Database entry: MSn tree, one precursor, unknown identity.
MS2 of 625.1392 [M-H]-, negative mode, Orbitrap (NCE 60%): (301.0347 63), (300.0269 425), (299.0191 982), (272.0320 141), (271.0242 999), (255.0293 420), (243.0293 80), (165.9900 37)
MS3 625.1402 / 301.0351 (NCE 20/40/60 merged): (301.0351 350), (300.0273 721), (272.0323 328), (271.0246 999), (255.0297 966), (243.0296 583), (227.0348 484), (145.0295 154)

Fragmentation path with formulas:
C27H29O17-, minus C12H20O10 gives C15H9O7-
{"formula": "C27H30O17", "class": "Phenylpropanoids and polyketides > Flavonoids", "np_class": "Shikimates and Phenylpropanoids > Flavonoids > Flavonols", "name": "Linocinamarin", "smiles": "O=c1c(OC2OC(CO)C(O)C(O)C2O)c(-c2ccc(O)cc2)oc2c(OC3OC(CO)C(O)C(O)C3O)c(O)cc(O)c12", "reported_from": "Rhodiola rosea"}
